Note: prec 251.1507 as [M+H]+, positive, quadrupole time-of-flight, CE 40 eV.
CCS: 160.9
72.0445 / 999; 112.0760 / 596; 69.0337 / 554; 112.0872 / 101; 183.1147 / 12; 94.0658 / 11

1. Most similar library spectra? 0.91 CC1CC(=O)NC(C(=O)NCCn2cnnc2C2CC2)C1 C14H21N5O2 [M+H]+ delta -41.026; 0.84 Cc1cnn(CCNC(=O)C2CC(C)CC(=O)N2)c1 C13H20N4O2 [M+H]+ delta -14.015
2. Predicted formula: C12H18N4O2
3. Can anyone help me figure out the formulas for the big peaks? 112.0872 C5H10N3+; 112.0760 C6H10NO+; 72.0445 C3H6NO+; 69.0337 C4H5O+
4. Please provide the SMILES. C(CNC(=O)C1CC(C)CC(=O)N1)n1cccn1
5. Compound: (2S,4S)-4-methyl-6-oxo-N-[2-(1H-pyrazol-1-yl)ethyl]piperidine-2-carboxamide
